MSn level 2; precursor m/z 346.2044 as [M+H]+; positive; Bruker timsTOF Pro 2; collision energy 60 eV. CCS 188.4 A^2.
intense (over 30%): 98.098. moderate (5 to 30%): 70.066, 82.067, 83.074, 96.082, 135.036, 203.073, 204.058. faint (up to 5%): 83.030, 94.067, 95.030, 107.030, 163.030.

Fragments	204.058 C10H7FN3O+; 98.098 C6H12N+; 70.066 C4H8N+
Formula	C18H24FN5O
Groups	amide; tertiary amine; benzene ring; piperidine; aryl fluoride
Name	N-ethyl-1-(4-fluorophenyl)-5-methyl-N-(1-methylpiperidin-4-yl)-1H-1,2,4-triazole-3-carboxamide
Smiles	n1(-c2ccc(F)cc2)nc(C(=O)N(CC)C2CCN(C)CC2)nc1C
